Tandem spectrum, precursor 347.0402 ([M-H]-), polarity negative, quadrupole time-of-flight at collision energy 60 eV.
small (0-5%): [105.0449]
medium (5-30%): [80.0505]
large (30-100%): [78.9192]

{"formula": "C16H17BrN2O2", "smiles": "c1ccc(Br)cc1C1CN(C(=O)c2cc[nH]c2C)CCO1"}
